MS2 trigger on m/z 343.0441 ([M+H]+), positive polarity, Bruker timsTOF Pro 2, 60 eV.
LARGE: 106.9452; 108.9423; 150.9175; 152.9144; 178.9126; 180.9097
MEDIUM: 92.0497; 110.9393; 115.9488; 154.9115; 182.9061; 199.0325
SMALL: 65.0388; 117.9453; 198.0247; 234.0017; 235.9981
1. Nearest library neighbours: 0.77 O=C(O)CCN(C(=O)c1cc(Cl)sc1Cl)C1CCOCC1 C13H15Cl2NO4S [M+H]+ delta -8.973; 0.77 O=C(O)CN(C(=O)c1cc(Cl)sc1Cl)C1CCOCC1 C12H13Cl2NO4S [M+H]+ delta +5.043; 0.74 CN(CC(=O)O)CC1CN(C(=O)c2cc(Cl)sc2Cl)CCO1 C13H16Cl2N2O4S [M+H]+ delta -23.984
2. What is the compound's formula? C15H16Cl2N2OS
3. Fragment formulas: 178.9126 C5HCl2OS+; 150.9175 C4HCl2S+; 115.9488 C4HClS+; 92.0497 C6H6N+
4. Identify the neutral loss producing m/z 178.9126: C10H16N2
5. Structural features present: amide; aniline nitrogen; benzene ring; thiophene; aryl chloride
6. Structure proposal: CC(C)(C)Nc1ccccc1NC(=O)c1cc(Cl)sc1Cl
7. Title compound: N-[2-(tert-butylamino)phenyl]-2,5-dichlorothiophene-3-carboxamide
